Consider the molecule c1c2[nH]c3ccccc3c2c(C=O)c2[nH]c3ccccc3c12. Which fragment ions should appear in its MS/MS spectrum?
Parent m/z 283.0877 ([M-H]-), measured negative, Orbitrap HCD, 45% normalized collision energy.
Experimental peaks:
<mz>283.0868 255.0920 254.0841 253.0764</mz>
<intensity>31.2 42.4 100.0 8.7</intensity>
<label>"C19H11N2O-" "C18H11N2-" "C18H10N2-" "C18H9N2-"</label>
